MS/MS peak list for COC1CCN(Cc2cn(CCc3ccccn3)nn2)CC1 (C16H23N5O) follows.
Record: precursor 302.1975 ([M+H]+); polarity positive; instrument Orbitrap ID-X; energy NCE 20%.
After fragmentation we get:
# Large (> 30 %)
106.0652 / 181.1339 / 274.1921 / 302.1983
# Medium (5–30 %)
94.0652 / 149.1075
